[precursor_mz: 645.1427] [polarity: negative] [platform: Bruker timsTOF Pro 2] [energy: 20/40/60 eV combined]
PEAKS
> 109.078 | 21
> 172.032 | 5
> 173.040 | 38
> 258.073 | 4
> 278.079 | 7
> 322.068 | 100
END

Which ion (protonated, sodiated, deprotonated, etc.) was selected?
[2M-H]-
Q: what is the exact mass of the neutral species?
323.0751
MolecularFormula:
C11H15F2N3O4S
Record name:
(2R)-4,4-difluoro-1-{[2-(propan-2-yl)-1H-imidazol-4-yl]sulfonyl}pyrrolidine-2-carboxylic acid
Q: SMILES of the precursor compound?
[nH]1cc(S(=O)(=O)N2CC(F)(F)CC2C(=O)O)nc1C(C)C
